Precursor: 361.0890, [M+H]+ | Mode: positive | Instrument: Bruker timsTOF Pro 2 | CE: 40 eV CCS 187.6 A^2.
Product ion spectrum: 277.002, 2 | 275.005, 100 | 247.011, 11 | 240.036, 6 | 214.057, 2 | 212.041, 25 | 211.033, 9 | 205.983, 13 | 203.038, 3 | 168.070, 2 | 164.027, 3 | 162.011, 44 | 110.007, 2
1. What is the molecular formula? C17H17ClN4OS
2. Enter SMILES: Cc1nn(-c2ccccc2Cl)c2sc(C(=O)N3CCC(N)C3)cc12
